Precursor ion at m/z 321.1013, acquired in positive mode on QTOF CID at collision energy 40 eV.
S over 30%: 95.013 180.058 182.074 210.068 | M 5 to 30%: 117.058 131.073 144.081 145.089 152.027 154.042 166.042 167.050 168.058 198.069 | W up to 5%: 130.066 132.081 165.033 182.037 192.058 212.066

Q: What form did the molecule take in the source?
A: [M+H]+
Q: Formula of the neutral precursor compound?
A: C16H17ClN2O3
Q: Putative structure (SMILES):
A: O=C(NCc1cc(Cl)ccc1N1CCOCC1)c1ccco1
